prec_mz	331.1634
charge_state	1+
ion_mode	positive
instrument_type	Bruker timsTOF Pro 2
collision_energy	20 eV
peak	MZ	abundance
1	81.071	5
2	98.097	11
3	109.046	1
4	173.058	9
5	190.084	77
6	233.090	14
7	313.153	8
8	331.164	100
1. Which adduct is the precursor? [M+H]+
2. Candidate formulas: C11H27N2O7P (+1.6 ppm), C16H21F3N2O2 (+1.9 ppm), C13H28ClFN2O2S (+5.2 ppm), C11H22N8O2S (-7.6 ppm), C12H17F3N8 (+10.0 ppm); 46 CHNOPSFCl formulas within 10 ppm
3. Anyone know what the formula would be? C16H21F3N2O2
4. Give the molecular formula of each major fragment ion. 313.153 C16H20F3N2O+, 233.090 C10H12F3N2O+, 190.084 C9H11F3N+, 173.058 C9H8F3+, 98.097 C6H12N+
5. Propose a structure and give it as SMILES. O=C(NC1CCC(O)CC1)NC(Cc1ccccc1)C(F)(F)F
